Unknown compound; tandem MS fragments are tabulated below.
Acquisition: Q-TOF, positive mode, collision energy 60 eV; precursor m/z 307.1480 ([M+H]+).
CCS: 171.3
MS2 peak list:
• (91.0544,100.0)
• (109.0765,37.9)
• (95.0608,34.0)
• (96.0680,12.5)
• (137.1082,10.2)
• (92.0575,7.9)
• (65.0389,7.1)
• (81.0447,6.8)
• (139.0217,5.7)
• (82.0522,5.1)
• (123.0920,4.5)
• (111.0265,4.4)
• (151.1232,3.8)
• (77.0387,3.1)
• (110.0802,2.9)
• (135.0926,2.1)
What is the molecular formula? C16H22N2O2S. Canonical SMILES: Cc1cccc(S(=O)(=O)CCCn2ccnc2C(C)C)c1. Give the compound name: 1-[3-(3-methylbenzenesulfonyl)propyl]-2-(propan-2-yl)-1H-imidazole.
